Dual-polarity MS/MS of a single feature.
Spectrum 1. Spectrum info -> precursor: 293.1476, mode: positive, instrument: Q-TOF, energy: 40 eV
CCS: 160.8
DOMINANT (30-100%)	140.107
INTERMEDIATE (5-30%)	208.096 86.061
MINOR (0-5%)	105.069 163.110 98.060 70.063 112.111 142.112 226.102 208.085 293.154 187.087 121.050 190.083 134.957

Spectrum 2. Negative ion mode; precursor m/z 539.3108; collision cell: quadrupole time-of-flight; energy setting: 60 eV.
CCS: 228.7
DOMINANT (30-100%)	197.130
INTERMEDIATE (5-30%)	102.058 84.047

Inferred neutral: 270.1584 from 293.1476 as [M+Na]+; 270.1590 from 539.3108 as [2M-H]-
Question: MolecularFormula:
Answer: C13H22N2O4
Question: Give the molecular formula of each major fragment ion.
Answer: from the [M+Na]+ precursor, 208.096 C9H15NNaO3+; 140.107 C8H14NO+; 86.061 C4H8NO+
Question: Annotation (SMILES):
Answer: C(CC(=O)O)N(C)C(=O)C(C(C)C)N1CCCC1=O
